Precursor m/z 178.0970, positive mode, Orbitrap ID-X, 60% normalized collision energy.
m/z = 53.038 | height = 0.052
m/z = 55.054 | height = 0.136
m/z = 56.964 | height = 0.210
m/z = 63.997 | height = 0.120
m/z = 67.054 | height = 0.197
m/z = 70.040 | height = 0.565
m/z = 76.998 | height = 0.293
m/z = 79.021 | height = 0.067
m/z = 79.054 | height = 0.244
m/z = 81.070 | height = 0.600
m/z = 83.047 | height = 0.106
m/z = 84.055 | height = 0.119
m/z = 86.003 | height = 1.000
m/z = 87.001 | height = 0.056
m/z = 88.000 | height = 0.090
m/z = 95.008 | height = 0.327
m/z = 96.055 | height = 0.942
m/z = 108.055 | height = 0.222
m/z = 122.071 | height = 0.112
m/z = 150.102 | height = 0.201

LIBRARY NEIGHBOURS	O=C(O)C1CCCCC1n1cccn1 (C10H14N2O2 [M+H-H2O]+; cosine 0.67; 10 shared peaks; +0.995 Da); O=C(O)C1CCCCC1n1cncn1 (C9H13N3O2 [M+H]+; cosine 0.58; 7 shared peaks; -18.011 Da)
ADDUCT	[M+H-H2O]+
CANDIDATE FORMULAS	C9H13N3O2 (-2.5 ppm)
FORMULA	C9H13N3O2
NEUTRAL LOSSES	CO (carbon monoxide) to 150.102
RDBE	5
SMILES	O=C(O)C1CCC(c2ncn[nH]2)CC1
